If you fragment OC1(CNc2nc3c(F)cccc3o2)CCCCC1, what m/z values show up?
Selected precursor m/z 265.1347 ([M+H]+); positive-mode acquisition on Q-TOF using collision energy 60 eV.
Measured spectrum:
(128.051 | 268) (110.040 | 487) (108.044 | 205) (98.040 | 983) (95.086 | 999)
(93.070 | 393) (91.054 | 199) (90.034 | 380) (83.029 | 576) (80.049 | 311)
(77.039 | 367) (67.054 | 802)
Ion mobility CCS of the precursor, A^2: 160.1
